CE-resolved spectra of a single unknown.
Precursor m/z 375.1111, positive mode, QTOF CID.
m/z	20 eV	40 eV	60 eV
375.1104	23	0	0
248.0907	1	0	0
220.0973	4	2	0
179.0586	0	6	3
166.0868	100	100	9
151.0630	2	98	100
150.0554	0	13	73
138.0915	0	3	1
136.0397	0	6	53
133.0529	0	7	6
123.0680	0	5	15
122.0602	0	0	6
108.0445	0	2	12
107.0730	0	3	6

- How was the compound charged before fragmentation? [M+H]+
- List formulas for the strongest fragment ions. 166.0868 C9H12NO2+; 150.0554 C8H8NO2+; 136.0397 C7H6NO2+; 108.0445 C6H6NO+
- Provide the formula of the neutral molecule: C19H19ClN2O4
- Annotation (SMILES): COc1ccc(N2CC(C(=O)Nc3ccc(Cl)cc3)CC2=O)c(OC)c1
